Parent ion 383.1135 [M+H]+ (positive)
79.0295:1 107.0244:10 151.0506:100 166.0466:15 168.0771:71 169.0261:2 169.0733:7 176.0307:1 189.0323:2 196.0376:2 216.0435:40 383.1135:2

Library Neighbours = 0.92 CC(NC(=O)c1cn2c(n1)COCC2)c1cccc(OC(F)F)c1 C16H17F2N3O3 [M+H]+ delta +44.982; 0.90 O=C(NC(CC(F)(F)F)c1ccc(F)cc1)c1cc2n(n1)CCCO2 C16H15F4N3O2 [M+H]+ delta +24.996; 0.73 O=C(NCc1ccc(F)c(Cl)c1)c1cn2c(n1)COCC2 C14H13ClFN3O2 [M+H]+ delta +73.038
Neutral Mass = 382.1053
Formula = C17H14F4N4O2
Fragments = 216.0435 C10H6F4N+, 168.0771 C7H10N3O2+, 151.0506 C7H7N2O2+, 107.0244 C5H3N2O+
Smiles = O=C(NC(c1c[nH]c2cccc(F)c12)C(F)(F)F)c1cn2c(n1)COCC2
Instrument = Bruker timsTOF Pro 2
Collision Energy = stepped 20/40/60 eV
Ccs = 188.8
